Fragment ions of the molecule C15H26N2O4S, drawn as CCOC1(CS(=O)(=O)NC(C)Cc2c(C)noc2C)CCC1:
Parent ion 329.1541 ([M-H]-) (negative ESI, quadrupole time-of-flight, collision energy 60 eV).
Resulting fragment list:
#Peak m/z, Int.
63.9637, 49
64.9716, 100
69.0353, 4
77.9786, 47
78.9729, 38
94.0284, 4
105.9988, 8
146.0279, 3
